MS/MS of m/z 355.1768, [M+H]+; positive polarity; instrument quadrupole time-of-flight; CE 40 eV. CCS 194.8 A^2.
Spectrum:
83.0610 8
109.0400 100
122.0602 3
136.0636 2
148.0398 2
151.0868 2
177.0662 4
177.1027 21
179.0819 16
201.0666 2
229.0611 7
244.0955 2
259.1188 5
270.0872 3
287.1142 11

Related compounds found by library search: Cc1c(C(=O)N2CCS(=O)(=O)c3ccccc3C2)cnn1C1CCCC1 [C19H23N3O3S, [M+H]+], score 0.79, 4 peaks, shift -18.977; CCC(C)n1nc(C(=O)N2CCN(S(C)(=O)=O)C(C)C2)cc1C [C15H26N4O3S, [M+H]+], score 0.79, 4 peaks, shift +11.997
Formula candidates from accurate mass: C10H24FN8O3P (+0.6 ppm), C19H22N4O3 (+0.9 ppm), C16H32ClO4P (-8.9 ppm), C17H29F3S2 (+9.2 ppm); 54 CHNOPSFCl formulas within 10 ppm
Which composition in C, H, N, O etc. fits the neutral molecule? C19H22N4O3
Major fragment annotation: 179.0819 C9H11N2O2+, 177.1027 C10H13N2O+, 109.0400 C5H5N2O+
What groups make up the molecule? amide, lactam, benzene ring, pyrazole
Structure, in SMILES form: Cc1c(C(=O)Nc2ccc3c(c2)N(C)C(=O)CO3)cnn1C1CCCC1
